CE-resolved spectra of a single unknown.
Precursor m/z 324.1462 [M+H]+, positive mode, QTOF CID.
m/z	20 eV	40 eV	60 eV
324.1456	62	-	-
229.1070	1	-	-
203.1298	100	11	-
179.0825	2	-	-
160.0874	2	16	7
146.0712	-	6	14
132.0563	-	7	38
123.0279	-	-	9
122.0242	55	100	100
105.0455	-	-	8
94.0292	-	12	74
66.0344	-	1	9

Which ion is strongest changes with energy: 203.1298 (C11H15N4+) at the low end, 122.0242 (C6H4NO2+) at the high end.
FRAGMENTS: 203.1298 C11H15N4+, 160.0874 C9H10N3+, 146.0712 C8H8N3+, 132.0563 C7H6N3+, 122.0242 C6H4NO2+, 94.0292 C5H4NO+
FORMULA: C17H17N5O2
NAME: 2-[4-(6-hydroxypyridine-3-carbonyl)-1,4-diazepan-1-yl]pyridine-3-carbonitrile
SMILES: c1ccnc(N2CCCN(C(=O)c3ccc(O)nc3)CC2)c1C#N
